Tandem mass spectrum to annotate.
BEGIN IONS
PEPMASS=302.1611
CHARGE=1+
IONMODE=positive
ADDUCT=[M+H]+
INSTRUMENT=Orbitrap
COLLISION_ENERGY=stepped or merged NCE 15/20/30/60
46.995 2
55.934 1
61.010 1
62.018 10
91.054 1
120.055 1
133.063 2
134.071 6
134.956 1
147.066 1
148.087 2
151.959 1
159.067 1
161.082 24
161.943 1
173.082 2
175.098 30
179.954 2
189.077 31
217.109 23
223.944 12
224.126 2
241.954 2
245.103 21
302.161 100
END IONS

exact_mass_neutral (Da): 301.1539. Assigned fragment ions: 245.103 C12H13N4O2+; 217.109 C11H13N4O+; 189.077 C9H9N4O+; 175.098 C9H11N4+; 161.082 C8H9N4+. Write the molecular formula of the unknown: C15H19N5O2. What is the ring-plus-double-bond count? 9. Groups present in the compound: amide, aniline nitrogen, pyridine, morpholine, imidazole. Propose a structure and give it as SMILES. Cn1c(N2CCOC(C(=O)NC3CC3)C2)nc2cccnc21.
